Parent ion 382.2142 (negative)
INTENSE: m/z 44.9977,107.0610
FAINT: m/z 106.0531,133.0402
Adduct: [M+HCOO]-
Formula: C21H27N3O
Groups: amide, benzene ring, imidazole
Name: rac-(1R,2R)-N-[(1-benzylcyclohexyl)methyl]-2-(1H-imidazol-4-yl)cyclopropane-1-carboxamide
Smiles: O=C(NCC1(Cc2ccccc2)CCCCC1)C1CC1c1c[nH]cn1
Instrument: Orbitrap ID-X
Collision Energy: NCE 60%
